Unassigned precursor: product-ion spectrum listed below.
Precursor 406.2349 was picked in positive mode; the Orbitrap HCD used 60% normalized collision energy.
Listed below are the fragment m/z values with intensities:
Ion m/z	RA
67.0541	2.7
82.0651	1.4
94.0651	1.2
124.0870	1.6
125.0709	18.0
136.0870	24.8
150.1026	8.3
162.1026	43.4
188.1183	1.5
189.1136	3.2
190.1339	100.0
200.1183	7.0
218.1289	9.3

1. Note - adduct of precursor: [M+H]+
2. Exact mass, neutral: 405.2277
3. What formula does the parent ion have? C22H28N7O+
4. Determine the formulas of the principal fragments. 190.1339 C11H16N3+, 162.1026 C9H12N3+, 136.0870 C7H10N3+
5. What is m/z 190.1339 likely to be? C11H16N3+
6. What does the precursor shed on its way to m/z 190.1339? C11H12N4O
7. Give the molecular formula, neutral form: C22H27N7O
8. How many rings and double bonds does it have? 13
9. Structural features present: amide; aniline nitrogen; benzene ring; piperidine; pyrimidine
10. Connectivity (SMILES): Cc1cc(C)nc(N2CCCC(C(=O)Nc3n[nH]c(CCc4ccccc4)n3)C2)n1
11. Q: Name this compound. 1-(4,6-dimethylpyrimidin-2-yl)-N-[3-(2-phenylethyl)-1H-1,2,4-triazol-5-yl]piperidine-3-carboxamide
